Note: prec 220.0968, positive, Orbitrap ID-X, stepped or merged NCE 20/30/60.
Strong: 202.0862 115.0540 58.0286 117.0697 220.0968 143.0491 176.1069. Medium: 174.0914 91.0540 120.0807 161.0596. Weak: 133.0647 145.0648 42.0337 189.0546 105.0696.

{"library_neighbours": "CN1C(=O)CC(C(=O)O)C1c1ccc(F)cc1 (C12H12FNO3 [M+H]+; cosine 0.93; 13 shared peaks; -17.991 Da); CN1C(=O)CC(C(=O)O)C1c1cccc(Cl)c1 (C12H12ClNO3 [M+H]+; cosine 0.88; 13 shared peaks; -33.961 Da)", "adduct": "[M+H]+", "neutral_mass": "219.0895", "formula": "C12H13NO3", "precursor_ion": "C12H14NO3+", "groups": "carboxylic acid, lactam, benzene ring", "smiles": "CN1C(=O)CC(C(=O)O)C1c1ccccc1"}
